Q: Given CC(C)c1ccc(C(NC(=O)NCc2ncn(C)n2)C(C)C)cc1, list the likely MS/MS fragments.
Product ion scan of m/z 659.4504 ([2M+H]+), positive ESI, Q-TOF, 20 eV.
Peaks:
330.230:999[C18H28N5O+] 156.090:92 113.083:72[C4H9N4+]
Collision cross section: 259.9
